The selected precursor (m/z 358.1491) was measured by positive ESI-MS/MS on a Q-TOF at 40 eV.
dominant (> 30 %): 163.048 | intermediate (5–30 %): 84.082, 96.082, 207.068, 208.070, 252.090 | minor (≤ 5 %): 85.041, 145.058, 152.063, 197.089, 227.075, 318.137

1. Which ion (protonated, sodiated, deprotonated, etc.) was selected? [M+H]+
2. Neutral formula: C15H18F3N5O2
3. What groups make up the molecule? amide, pyrazole, trifluoromethyl
4. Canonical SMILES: Cc1cn(CC(=O)NC2CCCC2Oc2cn[nH]c2)nc1C(F)(F)F
5. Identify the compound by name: 2-[4-methyl-3-(trifluoromethyl)-1H-pyrazol-1-yl]-N-[(1S,2R)-2-(1H-pyrazol-4-yloxy)cyclopentyl]acetamide
